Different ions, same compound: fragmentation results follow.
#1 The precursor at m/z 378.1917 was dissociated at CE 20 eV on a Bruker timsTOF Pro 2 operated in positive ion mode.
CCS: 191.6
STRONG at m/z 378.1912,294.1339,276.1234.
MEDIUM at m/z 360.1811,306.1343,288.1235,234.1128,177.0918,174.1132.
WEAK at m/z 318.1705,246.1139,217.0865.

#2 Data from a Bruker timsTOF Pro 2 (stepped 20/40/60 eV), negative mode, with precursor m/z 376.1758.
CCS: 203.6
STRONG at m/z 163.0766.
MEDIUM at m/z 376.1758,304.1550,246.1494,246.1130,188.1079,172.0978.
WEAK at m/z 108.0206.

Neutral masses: 377.1844 from 378.1917 as [M+H]+, 377.1831 from 376.1758 as [M-H]-.
Question: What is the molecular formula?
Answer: C20H27NO6
Question: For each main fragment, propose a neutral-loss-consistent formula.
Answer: from the [M-H]- precursor, 304.1550 C17H22NO4-, 246.1494 C15H20NO2-, 246.1130 C14H16NO3-, 172.0978 C8H14NO3-, 163.0766 C10H11O2-
Question: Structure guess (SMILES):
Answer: C1COCCC1N(CCC(=O)O)C(=O)COc1cccc2c1OC(C)(C)C2
